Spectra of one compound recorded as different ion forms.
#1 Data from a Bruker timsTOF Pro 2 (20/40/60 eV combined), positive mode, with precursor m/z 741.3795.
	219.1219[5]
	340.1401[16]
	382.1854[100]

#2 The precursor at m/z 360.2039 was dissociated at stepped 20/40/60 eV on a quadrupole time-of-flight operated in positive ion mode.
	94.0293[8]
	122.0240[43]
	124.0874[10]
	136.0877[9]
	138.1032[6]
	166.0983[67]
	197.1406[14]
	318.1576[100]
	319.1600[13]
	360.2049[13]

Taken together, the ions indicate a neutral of 359.1951 from 741.3795 as [2M+Na]+, 359.1966 from 360.2039 as [M+H]+.
Q: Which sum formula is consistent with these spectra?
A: C18H25N5O3
Q: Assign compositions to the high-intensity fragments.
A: from the [2M+Na]+ precursor, 382.1854 C18H25N5NaO3+; 219.1219 C9H16N4NaO+
Q: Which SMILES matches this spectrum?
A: Cc1n[nH]c(C2CCOC2CN(C)C(=O)c2cccnc2OC(C)C)n1
